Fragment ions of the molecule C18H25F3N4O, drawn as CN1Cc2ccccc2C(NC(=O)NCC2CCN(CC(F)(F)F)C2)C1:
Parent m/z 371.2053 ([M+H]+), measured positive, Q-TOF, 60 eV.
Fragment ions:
- >30%: 144.0813 [C10H10N+]
- 5-30%: 103.0549, 105.0704 [C8H9+], 130.0656 [C9H8N+], 131.0731, 146.0969 [C10H12N+]
- <5%: 164.0689 [C7H9F3N+], 166.0844 [C7H11F3N+]
